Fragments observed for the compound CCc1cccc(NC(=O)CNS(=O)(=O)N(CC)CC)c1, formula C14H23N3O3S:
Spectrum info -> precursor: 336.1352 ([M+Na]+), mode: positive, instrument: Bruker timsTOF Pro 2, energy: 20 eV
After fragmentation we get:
# big peaks (above 30% of base peak)
235.051 [C9H12N2NaO2S+], 263.047 [C10H12N2NaO3S+], 336.136 [C14H23N3NaO3S+]
# mid-size peaks (5-30%)
181.130, 181.135, 235.057, 236.062, 281.110
